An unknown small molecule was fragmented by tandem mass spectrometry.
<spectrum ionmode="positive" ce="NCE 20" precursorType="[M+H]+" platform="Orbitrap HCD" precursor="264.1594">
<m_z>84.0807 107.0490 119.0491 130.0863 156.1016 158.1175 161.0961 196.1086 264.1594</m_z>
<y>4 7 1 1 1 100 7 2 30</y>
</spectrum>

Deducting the [M+H]+ adduct from the precursor gives 264.1594 - 1.0073 = 263.1521 Da.
Mass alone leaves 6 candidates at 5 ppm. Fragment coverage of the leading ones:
C15H21NO3 -0.1 ppm, 99%
C13H23F2NS +0.7 ppm, 3%
C10H22ClN5O +3.2 ppm, 5%
C9H22N5O2P +3.8 ppm, 93%
C12H22FNO4 -4.4 ppm, 86%
Most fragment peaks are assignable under C15H21NO3, so it is kept (-0.1 ppm, RDBE 6).
Diagnostic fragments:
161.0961 C11H13O+, loss of C4H9NO2
158.1175 C8H16NO2+, loss of C7H6O
107.0490 C7H7O+, loss of C8H15NO2
84.0807 C5H10N+, loss of C10H12O3
Which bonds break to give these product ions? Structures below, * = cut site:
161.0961 *Cc1ccccc1OC(C)(C)C*
158.1175 *N(CC(=O)OCC)CC(*)(C)C
107.0490 *Cc1ccccc1O*
Our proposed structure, CCOC(=O)CN1Cc2ccccc2OC(C)(C)C1, matches the formula C15H21NO3.
